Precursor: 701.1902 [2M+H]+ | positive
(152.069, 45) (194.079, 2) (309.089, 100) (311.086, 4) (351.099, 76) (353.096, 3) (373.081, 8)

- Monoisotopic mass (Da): 350.0912
- Determine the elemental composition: C14H17F3N2O3S
- Which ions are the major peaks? 152.069 C6H9F3N+
- Which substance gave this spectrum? N-[1-acetyl-6-(trifluoromethyl)piperidin-3-yl]benzenesulfonamide
- Assigned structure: CC(=O)N1CC(NS(=O)(=O)c2ccccc2)CCC1C(F)(F)F
- Instrument: Bruker timsTOF Pro 2
- Collision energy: stepped 20/40/60 eV
- CCS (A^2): 242.4
